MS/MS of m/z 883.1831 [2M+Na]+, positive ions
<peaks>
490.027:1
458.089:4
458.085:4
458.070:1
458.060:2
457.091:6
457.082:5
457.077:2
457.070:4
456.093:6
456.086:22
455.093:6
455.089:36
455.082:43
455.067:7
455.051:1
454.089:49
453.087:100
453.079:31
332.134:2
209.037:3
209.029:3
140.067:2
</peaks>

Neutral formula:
C21H20Cl2N4O2
Suggested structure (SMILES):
O=C(Cn1c(=O)cnc2ccccc21)N1CCCN(c2ccc(Cl)c(Cl)c2)CC1
Chemical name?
1-{2-[4-(3,4-dichlorophenyl)-1,4-diazepan-1-yl]-2-oxoethyl}-1,2-dihydroquinoxalin-2-one
Instrument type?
Bruker timsTOF Pro 2
CE:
60 eV
Collision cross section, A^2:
270.3
